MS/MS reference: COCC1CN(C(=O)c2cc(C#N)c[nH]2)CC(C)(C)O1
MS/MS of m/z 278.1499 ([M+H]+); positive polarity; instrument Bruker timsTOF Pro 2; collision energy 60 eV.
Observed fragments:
mz_array = [64.0179, 67.0537, 71.0490, 72.0814, 77.0385, 79.0546, 80.0496, 82.0657, 84.0812, 91.0291, 93.0455, 94.0646, 95.0726, 105.0412, 105.0451, 110.0956, 119.0240, 128.1067];
intensity_array = [15.5, 3.3, 6.2, 5.0, 2.0, 2.1, 4.4, 13.4, 63.8, 99.0, 2.9, 14.0, 10.7, 3.6, 9.7, 2.5, 100.0, 4.0];
ion = ["C4H2N+", "C5H7+", "C4H7O+", "C4H10N+", "C6H5+", "C6H7+", "C5H6N+", "C5H8N+", "C5H10N+", "C5H3N2+", "C5H5N2+", "C6H8N+", "C6H9N+", "", "C6H5N2+", "C7H12N+", "C6H3N2O+", "C7H14NO+"]
Collision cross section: 167.5
